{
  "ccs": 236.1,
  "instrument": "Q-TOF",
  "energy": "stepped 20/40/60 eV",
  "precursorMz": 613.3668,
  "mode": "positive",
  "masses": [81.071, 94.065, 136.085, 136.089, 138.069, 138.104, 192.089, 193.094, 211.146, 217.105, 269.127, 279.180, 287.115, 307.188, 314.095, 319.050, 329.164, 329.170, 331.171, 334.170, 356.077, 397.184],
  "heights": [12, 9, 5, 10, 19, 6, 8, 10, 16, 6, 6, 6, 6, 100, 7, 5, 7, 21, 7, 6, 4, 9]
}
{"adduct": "[2M+H]+", "neutral_mass": "306.1804", "formula": "C14H22N6O2", "precursor_ion": "C28H45N12O4+", "smiles": "CC1=C(C(=O)NCC2CCCOC2)C(C)n2nnnc2N1C"}
